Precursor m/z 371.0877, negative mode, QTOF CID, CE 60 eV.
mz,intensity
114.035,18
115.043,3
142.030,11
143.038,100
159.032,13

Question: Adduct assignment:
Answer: [M-H]-
Question: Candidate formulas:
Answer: C19H17FN2O3S (+1.6 ppm), C20H10F2N6 (+4.0 ppm), C12H22Cl2N4O5 (-4.7 ppm), C12H14F2N8O2S (+5.7 ppm), C16H13FN6O4 (-8.7 ppm); 146 CHNOPSFCl formulas within 10 ppm
Question: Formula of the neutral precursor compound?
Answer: C19H17FN2O3S
Question: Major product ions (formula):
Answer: 143.038 C9H5NO-; 142.030 C9H4NO-; 114.035 C8H4N-
Question: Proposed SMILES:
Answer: c1(F)cc(C)c2c(c1)CCN(S(=O)(=O)c1ccc3[nH]c(=O)ccc3c1)C2
